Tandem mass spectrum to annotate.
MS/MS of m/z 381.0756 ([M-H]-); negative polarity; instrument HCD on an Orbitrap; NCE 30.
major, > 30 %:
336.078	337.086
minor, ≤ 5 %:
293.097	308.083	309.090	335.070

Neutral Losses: CO2 (carbon dioxide) to 337.086
Formula: C24H14O5
Rdbe: 18
Smiles: O=C1OC2(c3ccc(O)cc3Oc3cc(O)ccc32)c2cccc3cccc1c23
Name: Resorcinolnaphthalein
